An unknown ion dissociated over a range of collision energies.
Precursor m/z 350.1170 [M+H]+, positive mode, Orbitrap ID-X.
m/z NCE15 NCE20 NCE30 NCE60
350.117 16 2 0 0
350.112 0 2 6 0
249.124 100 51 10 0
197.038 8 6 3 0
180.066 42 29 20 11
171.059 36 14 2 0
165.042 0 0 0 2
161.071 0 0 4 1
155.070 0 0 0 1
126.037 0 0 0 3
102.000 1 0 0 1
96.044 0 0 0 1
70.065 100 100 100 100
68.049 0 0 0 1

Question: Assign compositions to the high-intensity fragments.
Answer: 249.124 C13H17N2O3+; 180.066 C9H10NO3+; 171.059 C7H11N2OS+; 70.065 C4H8N+
Question: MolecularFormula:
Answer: C16H19N3O4S
Question: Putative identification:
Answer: N-(3,5-dimethoxyphenyl)-3-(1,3-thiazol-2-yloxy)pyrrolidine-1-carboxamide
Question: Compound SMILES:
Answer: COc1cc(NC(=O)N2CCC(Oc3nccs3)C2)cc(OC)c1
